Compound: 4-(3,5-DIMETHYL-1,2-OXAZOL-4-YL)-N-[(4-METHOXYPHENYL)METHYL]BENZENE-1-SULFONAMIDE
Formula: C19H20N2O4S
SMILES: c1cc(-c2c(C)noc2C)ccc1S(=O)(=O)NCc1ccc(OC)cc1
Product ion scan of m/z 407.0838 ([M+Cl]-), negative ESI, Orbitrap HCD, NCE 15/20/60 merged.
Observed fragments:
tall, 30-100% at m/z 371.1069.
medium, 5-30% at m/z 355.0745 314.0478 291.1125 186.0790 172.0757 171.0685 64.9696.
